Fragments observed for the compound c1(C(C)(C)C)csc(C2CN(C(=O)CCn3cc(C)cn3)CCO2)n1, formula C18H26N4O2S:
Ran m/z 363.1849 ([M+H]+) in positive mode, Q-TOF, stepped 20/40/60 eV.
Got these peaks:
83.061 32 C4H7N2+
98.061 7 C5H8NO+
137.072 100 C7H9N2O+
140.071 5 C7H10NO2+
155.077 3 C8H13NS+
156.085 8 C8H14NS+
167.074 3
168.085 11 C9H14NS+
182.100 10 C10H16NS+
184.080 7 C9H14NOS+
195.096 8 C10H15N2S+
209.111 3 C11H17N2S+
210.096 28 C11H16NOS+
227.122 15 C11H19N2OS+
281.133 77 C14H21N2O2S+
363.186 38 C18H27N4O2S+
Ion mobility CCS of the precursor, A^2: 183.7
